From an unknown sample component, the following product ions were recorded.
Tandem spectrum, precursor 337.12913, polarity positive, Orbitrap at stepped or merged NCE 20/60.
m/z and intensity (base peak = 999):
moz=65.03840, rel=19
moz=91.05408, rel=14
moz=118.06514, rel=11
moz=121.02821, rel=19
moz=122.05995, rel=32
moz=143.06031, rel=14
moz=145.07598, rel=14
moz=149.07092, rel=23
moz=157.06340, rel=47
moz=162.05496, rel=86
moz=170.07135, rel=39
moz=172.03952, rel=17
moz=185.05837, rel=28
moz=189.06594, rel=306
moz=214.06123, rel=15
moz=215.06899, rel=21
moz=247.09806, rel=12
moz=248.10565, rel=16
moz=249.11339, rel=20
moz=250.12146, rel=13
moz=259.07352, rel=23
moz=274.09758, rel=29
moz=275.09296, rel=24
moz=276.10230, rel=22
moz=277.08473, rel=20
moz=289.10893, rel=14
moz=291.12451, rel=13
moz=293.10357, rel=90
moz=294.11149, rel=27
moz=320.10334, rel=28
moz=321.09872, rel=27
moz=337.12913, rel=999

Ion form [M+H]+; neutral M computed as 337.12913 - 1.0073 = 336.1219.
Even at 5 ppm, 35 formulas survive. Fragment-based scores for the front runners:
C18H16N4O3 -1.2 ppm, 100%
C9H18FN8O3P -1.5 ppm, 99%
C12H17N8O2P +1.9 ppm, 88%
C11H13FN10O2 +3.4 ppm, 88%
C15H17FN4O4 -4.6 ppm, 77%
Fragment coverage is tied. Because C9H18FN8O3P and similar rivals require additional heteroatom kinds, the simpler C18H16N4O3 is chosen (-1.2 ppm; RDBE 13).
Here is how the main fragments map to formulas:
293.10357 C16H13N4O2+, loss of C2H4O
170.07135 C10H8N3+, loss of C8H9NO3
157.06340 C9H7N3+, loss of C9H10NO3
122.05995 C7H8NO+, loss of C11H9N3O2
Observed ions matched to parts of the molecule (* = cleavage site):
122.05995 *Nc1ccc(OC)cc1
Annotation: COc1ccc(Nc2nccc(Nc3cccc(C(=O)O)c3)n2)cc1, C18H16N4O3
